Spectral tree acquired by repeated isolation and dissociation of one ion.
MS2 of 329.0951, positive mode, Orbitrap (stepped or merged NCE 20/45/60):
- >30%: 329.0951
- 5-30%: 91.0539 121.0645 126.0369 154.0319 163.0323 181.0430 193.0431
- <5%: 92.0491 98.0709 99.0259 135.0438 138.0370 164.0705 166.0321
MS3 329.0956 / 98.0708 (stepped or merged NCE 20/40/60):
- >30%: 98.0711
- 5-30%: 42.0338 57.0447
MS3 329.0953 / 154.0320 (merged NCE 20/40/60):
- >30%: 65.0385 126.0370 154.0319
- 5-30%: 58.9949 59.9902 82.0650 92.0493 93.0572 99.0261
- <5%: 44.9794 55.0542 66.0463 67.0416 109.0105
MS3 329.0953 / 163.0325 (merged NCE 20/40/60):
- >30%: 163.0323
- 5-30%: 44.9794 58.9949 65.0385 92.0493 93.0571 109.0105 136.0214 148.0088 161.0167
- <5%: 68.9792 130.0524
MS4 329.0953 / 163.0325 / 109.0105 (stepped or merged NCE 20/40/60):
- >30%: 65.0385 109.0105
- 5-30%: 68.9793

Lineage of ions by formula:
C17H17N2O3S+, minus C9H10O3 gives C8H7N2S+, minus C2H2N2 gives C6H5S+
Adduct	[M+H]+
Formula	C17H16N2O3S
Smiles	COc1cccc(C(=O)Cn2cnc3sc(C)c(C)c3c2=O)c1
Name	3-[2-(3-methoxyphenyl)-2-oxoethyl]-5,6-dimethylthieno[2,3-d]pyrimidin-4(3H)-one
